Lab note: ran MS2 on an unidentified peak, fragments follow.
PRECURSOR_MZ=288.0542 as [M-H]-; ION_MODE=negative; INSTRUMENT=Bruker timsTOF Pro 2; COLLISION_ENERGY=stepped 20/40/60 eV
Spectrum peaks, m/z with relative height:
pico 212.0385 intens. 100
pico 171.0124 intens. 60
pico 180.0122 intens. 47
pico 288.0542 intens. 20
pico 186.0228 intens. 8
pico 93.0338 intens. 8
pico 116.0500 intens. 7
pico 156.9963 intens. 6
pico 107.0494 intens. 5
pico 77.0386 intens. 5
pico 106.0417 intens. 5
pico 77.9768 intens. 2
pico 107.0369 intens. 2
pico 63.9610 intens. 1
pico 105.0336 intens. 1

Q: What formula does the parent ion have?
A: C11H14NO6S-
Q: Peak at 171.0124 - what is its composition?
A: C7H7O3S-
Q: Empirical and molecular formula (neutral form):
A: C11H15NO6S
Q: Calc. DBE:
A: 5
Q: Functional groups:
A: carboxylic acid; methoxy; sulfonamide; benzene ring
Q: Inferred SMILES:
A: O(C)CC(NS(=O)(=O)c1ccccc1OC)C(=O)O
Q: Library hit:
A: 3-methoxy-2-(2-methoxybenzenesulfonamido)propanoic acid
